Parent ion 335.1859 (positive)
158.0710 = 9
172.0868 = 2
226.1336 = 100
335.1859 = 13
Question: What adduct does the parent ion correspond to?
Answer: [M+H]+
Question: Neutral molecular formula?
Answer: C20H22N4O
Question: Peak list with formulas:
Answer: 226.1336 C14H16N3+; 158.0710 C9H8N3+
Question: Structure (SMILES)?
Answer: Cc1cccnc1OCC1CCN(c2ncnc3ccccc23)CC1
Question: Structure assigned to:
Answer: 4-(4-{[(3-methylpyridin-2-yl)oxy]methyl}piperidin-1-yl)quinazoline
Question: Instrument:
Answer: Orbitrap ID-X
Question: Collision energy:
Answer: 30% (normalized)
